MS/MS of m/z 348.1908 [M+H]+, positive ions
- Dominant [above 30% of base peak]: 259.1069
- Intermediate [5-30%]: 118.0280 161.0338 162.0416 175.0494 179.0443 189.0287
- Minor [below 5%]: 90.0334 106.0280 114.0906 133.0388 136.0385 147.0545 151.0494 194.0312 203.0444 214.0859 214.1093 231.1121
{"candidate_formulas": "C13H25F4N3O3 (+0.9 ppm), C9H24F3N9S (+2.2 ppm), C17H28F2NO2P (+2.7 ppm), C18H25N3O4 (-2.8 ppm); 18 CHNOPSFCl formulas within 5 ppm", "formula": "C18H25N3O4", "groups": "amide; methoxy; benzene ring; pyrimidine", "smiles": "CCCCCn1c(=O)[nH]c2cc(C(=O)NCCCOC)ccc2c1=O", "instrument": "Orbitrap ID-X", "collision_energy": "60% (normalized)"}
